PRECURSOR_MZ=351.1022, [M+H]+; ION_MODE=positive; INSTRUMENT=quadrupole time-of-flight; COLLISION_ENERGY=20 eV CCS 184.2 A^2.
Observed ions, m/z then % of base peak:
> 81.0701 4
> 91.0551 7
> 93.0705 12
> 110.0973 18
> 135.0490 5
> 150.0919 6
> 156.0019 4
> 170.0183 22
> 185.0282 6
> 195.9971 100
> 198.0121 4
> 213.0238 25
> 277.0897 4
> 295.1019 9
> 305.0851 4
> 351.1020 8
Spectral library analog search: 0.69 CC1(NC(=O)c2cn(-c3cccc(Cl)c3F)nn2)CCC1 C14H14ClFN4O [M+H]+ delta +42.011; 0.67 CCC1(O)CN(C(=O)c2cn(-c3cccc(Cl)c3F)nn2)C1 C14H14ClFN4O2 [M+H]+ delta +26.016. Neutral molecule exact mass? 350.0946. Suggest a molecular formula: C16H16ClFN4O2. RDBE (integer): 10. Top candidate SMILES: O=C(NC1CC(O)C12CCC2)c1cn(-c2cccc(Cl)c2F)nn1.
